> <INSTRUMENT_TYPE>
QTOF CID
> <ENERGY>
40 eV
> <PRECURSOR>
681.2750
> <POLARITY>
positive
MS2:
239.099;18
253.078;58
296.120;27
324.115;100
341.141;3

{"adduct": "[2M+H]+", "formula": "C18H17FN4O2", "fragments": "341.141 C18H18FN4O2+"}
